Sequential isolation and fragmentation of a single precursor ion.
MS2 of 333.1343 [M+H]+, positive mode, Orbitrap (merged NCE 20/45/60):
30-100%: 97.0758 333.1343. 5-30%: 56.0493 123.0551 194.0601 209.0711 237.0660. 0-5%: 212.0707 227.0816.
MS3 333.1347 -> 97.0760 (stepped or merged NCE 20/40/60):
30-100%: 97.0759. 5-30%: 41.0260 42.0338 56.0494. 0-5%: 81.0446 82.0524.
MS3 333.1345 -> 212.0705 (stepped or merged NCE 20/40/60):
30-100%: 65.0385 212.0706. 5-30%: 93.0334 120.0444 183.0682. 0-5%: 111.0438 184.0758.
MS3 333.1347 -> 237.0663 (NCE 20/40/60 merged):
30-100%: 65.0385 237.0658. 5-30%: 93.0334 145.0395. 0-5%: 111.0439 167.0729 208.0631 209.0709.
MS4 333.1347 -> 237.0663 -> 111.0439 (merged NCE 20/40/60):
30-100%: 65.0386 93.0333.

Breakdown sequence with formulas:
C19H17N4O2+ -(C14H8N2O2)-> C5H9N2+
C19H17N4O2+ -(C5H8N2)-> C14H9N2O2+
Q: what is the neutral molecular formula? C19H16N4O2
Putative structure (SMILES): c1ccc(-c2nc3ccccc3o2)cc1NC(=O)c1cc(C)nn1C
